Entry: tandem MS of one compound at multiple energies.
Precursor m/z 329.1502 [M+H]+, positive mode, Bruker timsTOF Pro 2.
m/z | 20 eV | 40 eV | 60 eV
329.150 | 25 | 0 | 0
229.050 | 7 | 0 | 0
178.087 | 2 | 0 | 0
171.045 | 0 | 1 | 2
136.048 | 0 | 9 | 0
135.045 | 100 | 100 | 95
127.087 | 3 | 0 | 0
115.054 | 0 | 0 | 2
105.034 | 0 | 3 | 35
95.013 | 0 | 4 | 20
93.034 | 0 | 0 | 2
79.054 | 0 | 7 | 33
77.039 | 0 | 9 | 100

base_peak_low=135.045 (C8H7O2+); base_peak_high=77.039 (C6H5+)
1. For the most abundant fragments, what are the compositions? 135.045 C8H7O2+; 105.034 C7H5O+; 95.013 C5H3O2+; 79.054 C6H7+; 77.039 C6H5+
2. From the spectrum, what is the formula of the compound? C18H20N2O4
3. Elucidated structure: O=C(c1ccoc1)N1CCC(NCc2cccc3c2OCO3)CC1
